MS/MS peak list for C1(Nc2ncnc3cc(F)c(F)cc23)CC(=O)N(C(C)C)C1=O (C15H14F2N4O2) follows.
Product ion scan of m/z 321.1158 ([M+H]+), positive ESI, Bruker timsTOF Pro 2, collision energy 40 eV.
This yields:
208.0689 (100)[C10H8F2N3+] 182.0531 (98)[C8H6F2N3+] 234.0479 (69)[C11H6F2N3O+] 181.0581 (30)
209.0670 (27) 194.0531 (23)[C9H6F2N3+] 279.0690 (15)[C12H9F2N4O2+] 98.0240 (9)[C4H4NO2+]
206.0527 (9)[C10H6F2N3+] 237.0591 (9)[C10H7F2N4O+] 208.0323 (8) 167.0421 (7)[C8H5F2N2+]
207.0370 (5)[C10H5F2N2O+] 321.1167 (5)[C15H15F2N4O2+] 165.0269 (4)[C8H3F2N2+] 251.0745 (3)[C11H9F2N4O+]
